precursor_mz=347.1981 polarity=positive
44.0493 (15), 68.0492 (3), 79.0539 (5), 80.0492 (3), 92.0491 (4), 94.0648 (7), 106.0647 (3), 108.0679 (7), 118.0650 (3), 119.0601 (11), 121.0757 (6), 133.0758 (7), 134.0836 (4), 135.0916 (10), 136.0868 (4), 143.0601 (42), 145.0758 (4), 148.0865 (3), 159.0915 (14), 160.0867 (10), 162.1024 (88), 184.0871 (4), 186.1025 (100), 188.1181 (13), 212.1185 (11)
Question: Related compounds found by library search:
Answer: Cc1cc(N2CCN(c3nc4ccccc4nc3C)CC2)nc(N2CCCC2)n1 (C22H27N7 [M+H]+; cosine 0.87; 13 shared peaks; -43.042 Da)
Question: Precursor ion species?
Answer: [M+H]+
Question: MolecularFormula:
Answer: C20H22N6
Question: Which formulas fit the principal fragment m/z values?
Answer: 212.1185 C13H14N3+; 188.1181 C11H14N3+; 186.1025 C11H12N3+; 162.1024 C9H12N3+; 159.0915 C10H11N2+; 143.0601 C9H7N2+; 119.0601 C7H7N2+; 44.0493 C2H6N+
Question: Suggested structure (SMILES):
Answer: Cc1nc2ccccc2nc1N1CCN(c2ccc(C3CC3)nn2)CC1
Question: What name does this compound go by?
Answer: 2-[4-(6-Cyclopropylpyridazin-3-yl)piperazin-1-yl]-3-methylquinoxaline
Question: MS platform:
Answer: Orbitrap ID-X
Question: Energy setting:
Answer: 60% (normalized)
